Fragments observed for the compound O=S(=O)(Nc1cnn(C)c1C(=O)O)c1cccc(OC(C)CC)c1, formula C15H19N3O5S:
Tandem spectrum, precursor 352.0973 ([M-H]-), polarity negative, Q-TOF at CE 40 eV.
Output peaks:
250.0298(100) / 251.0370(59) / 213.0599(52) / 156.9966(45) / 92.0277(37) / 308.1087(32) / 155.9884(24) / 149.0967(12) / 134.0611(12) / 118.0295(11) / 186.0675(8) / 159.0573(5)
Ion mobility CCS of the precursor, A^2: 173.2
